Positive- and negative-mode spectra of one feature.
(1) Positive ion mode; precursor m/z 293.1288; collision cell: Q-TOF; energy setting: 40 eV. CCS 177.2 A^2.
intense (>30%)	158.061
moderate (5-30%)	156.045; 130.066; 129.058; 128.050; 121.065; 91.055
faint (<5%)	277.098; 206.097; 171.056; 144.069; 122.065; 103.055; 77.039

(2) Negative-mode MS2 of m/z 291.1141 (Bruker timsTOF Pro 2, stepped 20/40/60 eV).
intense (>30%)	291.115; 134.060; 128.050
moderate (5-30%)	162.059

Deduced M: 292.1215 from 293.1288 as [M+H]+; 292.1214 from 291.1141 as [M-H]-.
Deduce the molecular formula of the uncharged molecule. C18H16N2O2. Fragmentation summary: from the [M-H]- precursor, 134.060 C8H8NO-, 128.050 C9H6N-. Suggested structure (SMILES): COc1cccc(CNC(=O)c2cccc3ncccc23)c1. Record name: N-[(3-methoxyphenyl)methyl]quinoline-5-carboxamide.
